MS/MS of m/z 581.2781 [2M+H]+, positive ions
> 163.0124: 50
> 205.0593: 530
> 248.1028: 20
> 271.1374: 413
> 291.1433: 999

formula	C12H17F3N4O
rdbe	5
instrument	Bruker timsTOF Pro 2
collision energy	40 eV
ccs	238.4
